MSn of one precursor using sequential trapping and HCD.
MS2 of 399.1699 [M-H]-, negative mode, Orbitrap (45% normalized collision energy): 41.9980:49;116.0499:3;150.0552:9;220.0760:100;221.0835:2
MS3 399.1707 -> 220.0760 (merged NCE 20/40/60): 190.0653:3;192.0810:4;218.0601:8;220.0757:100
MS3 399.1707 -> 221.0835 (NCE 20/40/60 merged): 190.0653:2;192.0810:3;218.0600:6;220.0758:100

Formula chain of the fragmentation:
C25H23N2O3- -(C10H13NO2)-> C15H10NO-
C25H23N2O3- -(C10H12NO2)-> C15H11NO-
Which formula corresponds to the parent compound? C25H24N2O3. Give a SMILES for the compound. O(C)c1ccc(C(CNC(=O)c2ccccc2OC)c2c[nH]c3ccccc23)cc1.
